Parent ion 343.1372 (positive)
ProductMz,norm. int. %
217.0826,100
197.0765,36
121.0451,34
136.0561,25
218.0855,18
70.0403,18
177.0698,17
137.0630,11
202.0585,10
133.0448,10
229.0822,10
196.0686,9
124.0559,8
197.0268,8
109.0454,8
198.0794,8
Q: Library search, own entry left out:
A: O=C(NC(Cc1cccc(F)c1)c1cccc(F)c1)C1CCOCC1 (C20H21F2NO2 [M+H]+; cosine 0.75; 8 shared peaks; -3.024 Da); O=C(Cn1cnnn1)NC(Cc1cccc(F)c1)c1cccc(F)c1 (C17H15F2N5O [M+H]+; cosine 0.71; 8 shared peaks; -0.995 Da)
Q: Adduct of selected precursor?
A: [M+H]+
Q: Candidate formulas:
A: C18H16F2N4O (+2.1 ppm), C20H22O3S (+2.8 ppm), C18H19FN4S (-4.4 ppm); 70 CHNOPSFCl formulas within 10 ppm
Q: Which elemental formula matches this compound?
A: C18H16F2N4O
Q: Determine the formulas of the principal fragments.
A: 217.0826 C14H11F2+; 197.0765 C14H10F+; 177.0698 C14H9+; 136.0561 C8H7FN+; 124.0559 C7H7FN+; 121.0451 C8H6F+; 70.0403 C2H4N3+
Q: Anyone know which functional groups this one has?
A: amide, benzene ring, aryl fluoride
Q: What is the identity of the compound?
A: N-[1,2-bis(3-fluorophenyl)ethyl]-2-(1H-1,2,4-triazol-1-yl)acetamide
Q: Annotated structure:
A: O=C(Cn1cncn1)NC(Cc1cccc(F)c1)c1cccc(F)c1
Q: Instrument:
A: Bruker timsTOF Pro 2
Q: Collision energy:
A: 40 eV
Q: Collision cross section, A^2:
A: 183.4
